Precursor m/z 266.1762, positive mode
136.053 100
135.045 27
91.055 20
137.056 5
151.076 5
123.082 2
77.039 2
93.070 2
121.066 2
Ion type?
[M+H]+
Formula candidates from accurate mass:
C12H24FNO4 (0.0 ppm), C15H23NO3 (+4.3 ppm), C13H20FN5 (-5.1 ppm), C10H24ClN5O (+7.5 ppm), C9H24N5O2P (+8.2 ppm); 9 CHNOPSFCl formulas within 10 ppm
Based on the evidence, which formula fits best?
C15H23NO3
SMILES:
COc1cccc(CNC2CCC(O)CC2)c1OC
Instrument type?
Bruker timsTOF Pro 2
Energy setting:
40 eV
